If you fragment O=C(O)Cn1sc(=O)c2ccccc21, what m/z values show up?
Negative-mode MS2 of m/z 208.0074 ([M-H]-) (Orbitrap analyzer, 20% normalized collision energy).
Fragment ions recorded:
92.050 = 333; 118.030 = 41; 136.022 = 205 = C7H6NS-; 164.017 = 1000 = C8H6NOS-
